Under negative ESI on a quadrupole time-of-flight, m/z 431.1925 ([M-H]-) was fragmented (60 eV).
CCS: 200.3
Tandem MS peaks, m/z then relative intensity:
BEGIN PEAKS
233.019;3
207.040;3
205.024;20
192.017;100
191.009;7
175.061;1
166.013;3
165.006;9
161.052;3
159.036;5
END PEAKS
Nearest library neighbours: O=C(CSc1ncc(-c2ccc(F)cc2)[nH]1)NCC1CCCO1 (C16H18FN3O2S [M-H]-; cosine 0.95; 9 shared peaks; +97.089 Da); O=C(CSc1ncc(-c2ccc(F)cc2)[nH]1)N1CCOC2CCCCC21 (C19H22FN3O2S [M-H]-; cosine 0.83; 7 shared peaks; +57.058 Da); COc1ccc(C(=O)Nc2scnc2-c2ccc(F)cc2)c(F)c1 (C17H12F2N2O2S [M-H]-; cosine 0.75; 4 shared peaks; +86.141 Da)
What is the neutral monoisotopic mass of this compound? 432.1995
Which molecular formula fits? C22H29FN4O2S
Give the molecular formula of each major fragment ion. 205.024 C10H6FN2S-; 192.017 C9H5FN2S-; 191.009 C9H4FN2S-
Compute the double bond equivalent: 10
Assigned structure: O=C(CSc1ncc(-c2ccc(F)cc2)[nH]1)NCC1(N2CCOCC2)CCCCC1
Annotated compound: 2-{[5-(4-fluorophenyl)-1H-imidazol-2-yl]sulfanyl}-N-{[1-(morpholin-4-yl)cyclohexyl]methyl}acetamide
